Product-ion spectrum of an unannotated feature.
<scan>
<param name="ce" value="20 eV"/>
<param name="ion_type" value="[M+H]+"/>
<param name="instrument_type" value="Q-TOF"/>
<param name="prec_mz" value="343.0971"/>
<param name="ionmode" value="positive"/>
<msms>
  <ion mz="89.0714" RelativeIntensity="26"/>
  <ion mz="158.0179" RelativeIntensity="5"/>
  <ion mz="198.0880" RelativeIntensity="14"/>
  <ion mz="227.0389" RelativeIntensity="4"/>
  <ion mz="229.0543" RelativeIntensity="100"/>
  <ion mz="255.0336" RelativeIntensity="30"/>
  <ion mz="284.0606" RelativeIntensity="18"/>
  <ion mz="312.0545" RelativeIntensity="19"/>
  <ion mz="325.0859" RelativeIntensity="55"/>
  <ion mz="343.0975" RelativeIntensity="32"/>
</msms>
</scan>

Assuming [M+H]+, subtracting the adduct gives 343.0971 - 1.0073 = 342.0898 Da for the neutral.
formula_candidates=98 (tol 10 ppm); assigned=C14H16ClFN4O3; error=+1.0 ppm; rdbe=8
The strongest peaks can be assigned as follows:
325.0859 C14H15ClFN4O2+, loss of water (H2O)
312.0545 C13H12ClFN3O3+, loss of methylamine (CH5N)
284.0606 C12H12ClFN3O2+, loss of C2H5NO
255.0336 C11H9ClFN2O2+, loss of C3H8N2O
229.0543 C10H11ClFN2O+, loss of C4H6N2O2
198.0880 C8H12N3O3+, loss of C6H5ClFN
89.0714 C3H9N2O+, loss of C11H8ClFN2O2
Observed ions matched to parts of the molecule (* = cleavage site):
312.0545 *C(=O)CNC(=O)NC1CCN(c2ccc(F)c(Cl)c2)C1=O
284.0606 *CNC(=O)NC1CCN(c2ccc(F)c(Cl)c2)C1=O
255.0336 *C(=O)NC1CCN(c2ccc(F)c(Cl)c2)C1=O
229.0543 *NC1CCN(c2ccc(F)c(Cl)c2)C1=O
Match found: C14H16ClFN4O3 / CNC(=O)CNC(=O)NC1CCN(c2ccc(F)c(Cl)c2)C1=O
Be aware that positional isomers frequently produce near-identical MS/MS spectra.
